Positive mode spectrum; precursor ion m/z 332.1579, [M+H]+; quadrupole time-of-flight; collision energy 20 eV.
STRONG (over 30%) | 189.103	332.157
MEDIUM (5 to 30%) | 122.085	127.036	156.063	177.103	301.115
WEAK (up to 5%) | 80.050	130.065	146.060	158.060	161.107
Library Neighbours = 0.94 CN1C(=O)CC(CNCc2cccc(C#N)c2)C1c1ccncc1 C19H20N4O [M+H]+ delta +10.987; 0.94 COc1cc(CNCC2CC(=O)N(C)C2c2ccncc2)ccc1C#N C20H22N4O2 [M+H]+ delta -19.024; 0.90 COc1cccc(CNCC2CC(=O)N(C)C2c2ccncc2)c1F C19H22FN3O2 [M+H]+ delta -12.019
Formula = C18H19F2N3O
Smiles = CN1C(=O)CC(CNCc2cccc(F)c2F)C1c1ccncc1
